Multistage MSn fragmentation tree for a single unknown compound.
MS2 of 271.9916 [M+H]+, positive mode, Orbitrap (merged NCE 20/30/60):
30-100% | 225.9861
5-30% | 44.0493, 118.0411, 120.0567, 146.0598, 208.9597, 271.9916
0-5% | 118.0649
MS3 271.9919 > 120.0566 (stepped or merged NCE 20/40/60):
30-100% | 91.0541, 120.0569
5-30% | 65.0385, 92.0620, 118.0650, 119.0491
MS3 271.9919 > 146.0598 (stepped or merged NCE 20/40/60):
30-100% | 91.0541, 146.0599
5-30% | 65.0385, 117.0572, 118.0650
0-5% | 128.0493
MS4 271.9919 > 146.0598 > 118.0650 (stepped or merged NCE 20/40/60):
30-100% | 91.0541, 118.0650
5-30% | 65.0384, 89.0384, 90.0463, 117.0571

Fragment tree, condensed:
C10H11BrNO3+ -(C2H3BrNO2)-> C8H8O+
C10H11BrNO3+ -(CH3BrO2)-> C9H8NO+ -(CO)-> C8H8N+
Formula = C10H10BrNO3
Smiles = O=C(O)C1NCCOc2ccc(Br)cc21
